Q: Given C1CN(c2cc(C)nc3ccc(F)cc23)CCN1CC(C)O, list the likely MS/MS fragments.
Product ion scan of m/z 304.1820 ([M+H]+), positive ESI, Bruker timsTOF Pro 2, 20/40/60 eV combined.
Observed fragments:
- tall (30-100%): 304.183
- medium (5-30%): 203.098 / 162.071 / 189.083 / 175.079 / 161.062
- short (0-5%): 201.083 / 188.076 / 258.141 / 169.076 / 215.098
